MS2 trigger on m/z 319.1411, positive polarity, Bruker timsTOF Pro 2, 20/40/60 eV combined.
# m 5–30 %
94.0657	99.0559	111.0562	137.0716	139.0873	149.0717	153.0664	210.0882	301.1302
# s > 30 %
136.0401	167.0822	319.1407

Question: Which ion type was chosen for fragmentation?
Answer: [M+H]+
Question: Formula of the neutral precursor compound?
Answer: C15H18N4O4
Question: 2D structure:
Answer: Cn1cc(OC2COCC2NC(=O)c2cc(C3CC3)on2)cn1
